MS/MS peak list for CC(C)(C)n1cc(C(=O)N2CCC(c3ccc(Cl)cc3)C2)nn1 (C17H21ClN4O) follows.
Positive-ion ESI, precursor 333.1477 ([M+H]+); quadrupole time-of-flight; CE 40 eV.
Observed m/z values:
strong (>30%): 180.0584
medium (5-30%): 70.0298 96.0202 125.0162 127.0553 128.0629 129.0702 130.0764 145.0894 151.0320 163.0318 165.0478 169.0895 204.0580 232.0527 249.0804
weak (<5%): 168.0820 192.0557 203.0502
Ion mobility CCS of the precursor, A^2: 185.7
